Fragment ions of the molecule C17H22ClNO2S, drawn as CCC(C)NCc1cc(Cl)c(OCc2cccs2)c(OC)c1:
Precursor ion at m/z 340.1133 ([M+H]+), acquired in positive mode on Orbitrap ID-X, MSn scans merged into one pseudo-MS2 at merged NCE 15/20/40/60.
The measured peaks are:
44.979 (20) 53.039 (41)(C4H5+) 68.979 (4) 97.010 (100)(C5H5S+) 170.100 (6)
